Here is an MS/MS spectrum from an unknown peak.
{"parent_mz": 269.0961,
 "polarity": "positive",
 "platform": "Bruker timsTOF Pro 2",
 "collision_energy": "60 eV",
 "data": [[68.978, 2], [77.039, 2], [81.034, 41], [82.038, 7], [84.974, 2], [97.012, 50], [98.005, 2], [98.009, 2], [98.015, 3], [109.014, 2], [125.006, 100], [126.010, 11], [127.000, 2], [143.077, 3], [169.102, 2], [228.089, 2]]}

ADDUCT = [M+H]+
FORMULA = C12H16N2O3S
SMILES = CC(C)C(Sc1ccc(O)cc1)C(=O)NC(N)=O
